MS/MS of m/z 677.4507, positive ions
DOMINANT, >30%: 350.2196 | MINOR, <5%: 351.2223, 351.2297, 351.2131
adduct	[2M+Na]+
formula	C20H29N3O
instrument	Bruker timsTOF Pro 2
collision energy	stepped 20/40/60 eV
ccs	252.5
